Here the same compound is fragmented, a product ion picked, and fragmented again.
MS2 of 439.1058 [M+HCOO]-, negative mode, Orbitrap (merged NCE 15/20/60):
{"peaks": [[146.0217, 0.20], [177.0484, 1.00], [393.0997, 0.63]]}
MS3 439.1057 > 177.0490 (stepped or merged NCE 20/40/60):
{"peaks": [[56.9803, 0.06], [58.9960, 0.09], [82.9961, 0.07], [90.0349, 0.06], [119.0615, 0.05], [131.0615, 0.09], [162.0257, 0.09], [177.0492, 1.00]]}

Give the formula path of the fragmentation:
C19H18F3N4O3S- -(C10H9F3N2O3)-> C9H9N2S-
- Formula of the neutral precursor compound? C18H17F3N4OS
- What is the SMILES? Cc1nn(CCNC(=O)c2ccc(C(F)(F)F)nc2)c(C)c1-c1ccsc1
